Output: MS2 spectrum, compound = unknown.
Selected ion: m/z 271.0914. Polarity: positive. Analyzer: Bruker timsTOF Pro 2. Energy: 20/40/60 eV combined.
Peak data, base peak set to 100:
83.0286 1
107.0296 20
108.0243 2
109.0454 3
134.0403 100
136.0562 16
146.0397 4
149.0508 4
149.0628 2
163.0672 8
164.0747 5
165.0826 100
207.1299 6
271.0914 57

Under [M+H]+, neutral M equals 271.0914 - 1.0073 = 270.0841 Da.
28 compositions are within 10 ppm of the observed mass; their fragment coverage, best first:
C12H15FN2O2S +1.1 ppm, 100%
C10H9F3N6 +0.2 ppm, 98%
C12H12F2N2O3 +9.3 ppm, 98%
C13H19O2PS -0.8 ppm, 91%
Top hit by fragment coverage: C12H15FN2O2S [+1.1 ppm, RDBE 6]
Explained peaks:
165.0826 C9H10FN2+, loss of C3H6O2S
163.0672 C9H8FN2+, loss of C3H8O2S
149.0508 C8H6FN2+, loss of C4H10O2S
146.0397 C9H5FN+, loss of C3H11NO2S
136.0562 C8H7FN+, loss of C4H9NO2S
134.0403 C8H5FN+, loss of C4H11NO2S
107.0296 C7H4F+, loss of C5H12N2O2S
Assigned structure N(C)(Cc1ccc(F)cc1C#N)S(=O)(=O)CCC; molecular formula C12H15FN2O2S.
